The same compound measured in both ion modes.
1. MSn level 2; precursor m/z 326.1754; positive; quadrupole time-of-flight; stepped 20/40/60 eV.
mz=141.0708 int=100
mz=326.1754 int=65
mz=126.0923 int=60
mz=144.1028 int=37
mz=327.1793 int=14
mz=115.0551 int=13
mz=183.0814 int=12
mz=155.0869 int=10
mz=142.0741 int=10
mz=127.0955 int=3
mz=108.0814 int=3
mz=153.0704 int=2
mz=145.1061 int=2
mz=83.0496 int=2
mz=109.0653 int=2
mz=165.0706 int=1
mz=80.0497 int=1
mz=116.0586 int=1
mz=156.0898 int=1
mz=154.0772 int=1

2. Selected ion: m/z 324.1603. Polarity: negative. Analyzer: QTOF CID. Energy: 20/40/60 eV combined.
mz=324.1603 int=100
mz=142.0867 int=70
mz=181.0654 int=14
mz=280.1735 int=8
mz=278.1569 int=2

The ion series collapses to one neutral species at 325.1681 from 326.1754 as [M+H]+, 325.1676 from 324.1603 as [M-H]-.
Q: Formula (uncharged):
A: C20H23NO3
Q: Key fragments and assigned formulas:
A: from the [M+H]+ precursor, 183.0814 C13H11O+; 155.0869 C12H11+; 144.1028 C7H14NO2+; 141.0708 C11H9+; 126.0923 C7H12NO+
Q: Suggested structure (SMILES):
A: O=C(O)CC1CCCN(C(=O)CCc2cccc3ccccc23)C1
